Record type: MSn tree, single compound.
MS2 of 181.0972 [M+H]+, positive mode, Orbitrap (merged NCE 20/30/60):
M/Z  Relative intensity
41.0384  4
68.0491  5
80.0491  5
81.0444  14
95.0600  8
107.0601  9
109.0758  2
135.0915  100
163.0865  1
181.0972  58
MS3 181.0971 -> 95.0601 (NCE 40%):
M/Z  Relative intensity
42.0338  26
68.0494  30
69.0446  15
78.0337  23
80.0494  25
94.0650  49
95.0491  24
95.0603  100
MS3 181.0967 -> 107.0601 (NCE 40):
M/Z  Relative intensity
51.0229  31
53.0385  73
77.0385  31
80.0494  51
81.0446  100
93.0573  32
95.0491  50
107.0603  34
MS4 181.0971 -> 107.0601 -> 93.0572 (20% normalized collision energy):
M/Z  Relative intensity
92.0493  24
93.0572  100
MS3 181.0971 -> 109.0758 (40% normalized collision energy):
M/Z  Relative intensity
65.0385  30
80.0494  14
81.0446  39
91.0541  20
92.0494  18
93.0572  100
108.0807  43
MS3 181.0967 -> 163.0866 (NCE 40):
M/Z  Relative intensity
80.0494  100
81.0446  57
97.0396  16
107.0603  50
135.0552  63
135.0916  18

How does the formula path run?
C9H13N2O2+ -(C4H6O2)-> C5H7N2+
C9H13N2O2+ -(C3H6O2)-> C6H7N2+ -(N)-> C6H7N+
C9H13N2O2+ -(C3H4O2)-> C6H9N2+
C9H13N2O2+ -(H2O)-> C9H11N2O+
{"formula": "C9H12N2O2", "smiles": "CC(C(=O)O)n1ccc(C2CC2)n1"}
